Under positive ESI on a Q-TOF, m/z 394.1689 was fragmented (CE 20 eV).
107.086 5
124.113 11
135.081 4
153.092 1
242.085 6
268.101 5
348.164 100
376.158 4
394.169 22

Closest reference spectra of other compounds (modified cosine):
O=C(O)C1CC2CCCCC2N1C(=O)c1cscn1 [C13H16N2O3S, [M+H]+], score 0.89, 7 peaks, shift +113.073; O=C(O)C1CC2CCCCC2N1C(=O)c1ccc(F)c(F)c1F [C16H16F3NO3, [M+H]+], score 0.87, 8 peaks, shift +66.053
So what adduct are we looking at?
[M+H]+
Give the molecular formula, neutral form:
C20H27NO5S
What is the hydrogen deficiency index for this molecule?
8
Which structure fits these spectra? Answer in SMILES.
O=C(O)C1CC2CCCCC2N1C(=O)CS(=O)(=O)CCCc1ccccc1
